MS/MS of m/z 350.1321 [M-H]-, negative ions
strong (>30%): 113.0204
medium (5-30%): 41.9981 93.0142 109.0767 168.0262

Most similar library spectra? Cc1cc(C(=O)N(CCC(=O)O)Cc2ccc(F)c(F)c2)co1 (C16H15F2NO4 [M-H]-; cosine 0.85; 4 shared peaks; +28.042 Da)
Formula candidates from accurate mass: C17H19F2N3O3 (-0.2 ppm), C11H21N5O8 (+1.0 ppm), C11H20F2N7O2P (+2.7 ppm); 34 CHNOPSFCl formulas within 5 ppm
Elemental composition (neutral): C17H19F2N3O3
Instrument: Orbitrap ID-X
Collision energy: 60% (normalized)
